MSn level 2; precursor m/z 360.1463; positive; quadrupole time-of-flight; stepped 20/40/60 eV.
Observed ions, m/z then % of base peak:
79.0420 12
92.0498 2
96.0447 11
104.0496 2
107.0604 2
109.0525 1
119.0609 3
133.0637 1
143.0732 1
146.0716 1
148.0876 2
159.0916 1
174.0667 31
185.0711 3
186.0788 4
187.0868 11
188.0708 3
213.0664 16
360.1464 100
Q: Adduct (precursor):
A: [M+H]+
Q: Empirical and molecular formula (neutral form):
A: C20H17N5O2
Q: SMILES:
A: c1cnccc1Oc1ccc(NC(=O)c2cnn(C)c2-n2cccc2)cc1
